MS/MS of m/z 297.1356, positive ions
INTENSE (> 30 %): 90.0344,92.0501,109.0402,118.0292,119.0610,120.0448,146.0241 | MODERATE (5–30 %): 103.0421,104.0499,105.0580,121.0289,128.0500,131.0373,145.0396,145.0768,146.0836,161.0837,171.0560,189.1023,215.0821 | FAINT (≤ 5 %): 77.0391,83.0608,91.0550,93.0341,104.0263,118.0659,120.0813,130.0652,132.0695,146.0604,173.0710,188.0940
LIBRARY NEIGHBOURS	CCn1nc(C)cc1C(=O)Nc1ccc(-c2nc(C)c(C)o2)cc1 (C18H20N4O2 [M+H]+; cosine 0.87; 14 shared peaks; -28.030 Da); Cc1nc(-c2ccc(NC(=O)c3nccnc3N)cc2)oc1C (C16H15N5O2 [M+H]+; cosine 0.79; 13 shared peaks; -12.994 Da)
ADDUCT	[M+H]+
NEUTRAL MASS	296.1273
CANDIDATE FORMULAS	C16H16N4O2 (+3.4 ppm), C8H20N6O4S (+5.6 ppm), C11H22FN2O4P (-6.1 ppm), C11H16F4N4O (+7.8 ppm), C13H26ClO3P (-8.4 ppm); 29 CHNOPSFCl formulas within 10 ppm
FORMULA	C16H16N4O2
GROUPS	amide; benzene ring; pyrazole
SMILES	Cc1nc(-c2ccc(NC(=O)c3cc(C)n[nH]3)cc2)oc1C
NAME	N-[4-(4,5-dimethyl-1,3-oxazol-2-yl)phenyl]-3-methyl-1H-pyrazole-5-carboxamide
INSTRUMENT	Bruker timsTOF Pro 2
COLLISION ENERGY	60 eV
